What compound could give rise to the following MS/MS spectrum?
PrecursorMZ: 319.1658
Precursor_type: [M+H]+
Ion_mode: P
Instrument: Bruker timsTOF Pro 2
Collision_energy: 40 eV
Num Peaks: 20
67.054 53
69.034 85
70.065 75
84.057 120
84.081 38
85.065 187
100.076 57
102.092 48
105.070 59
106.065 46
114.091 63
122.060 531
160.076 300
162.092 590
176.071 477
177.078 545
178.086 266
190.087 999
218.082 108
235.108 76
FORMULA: C17H22N2O4
SMILES: O=C(COc1ccc(N2CCCC2=O)cc1)NCC1CCCO1
NAME: N-[(oxolan-2-yl)methyl]-2-[4-(2-oxopyrrolidin-1-yl)phenoxy]acetamide
